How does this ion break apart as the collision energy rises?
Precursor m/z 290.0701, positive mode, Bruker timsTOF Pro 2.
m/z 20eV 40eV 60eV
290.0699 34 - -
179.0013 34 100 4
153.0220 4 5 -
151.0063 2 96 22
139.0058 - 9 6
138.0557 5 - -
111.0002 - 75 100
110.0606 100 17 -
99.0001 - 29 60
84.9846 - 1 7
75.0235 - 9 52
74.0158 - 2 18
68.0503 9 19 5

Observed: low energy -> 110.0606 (C6H8NO+) base peak; high energy -> 111.0002 (C6H4Cl+) base peak.
Ion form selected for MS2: [M+H]+
Peak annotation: 179.0013 C8H4ClN2O+; 151.0063 C7H4ClN2+; 111.0002 C6H4Cl+; 110.0606 C6H8NO+; 75.0235 C6H3+; 74.0158 C6H2+; 68.0503 C4H6N+
Elemental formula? C14H12ClN3O2
Report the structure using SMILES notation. Cc1noc(C)c1Cc1nc(-c2ccccc2Cl)no1
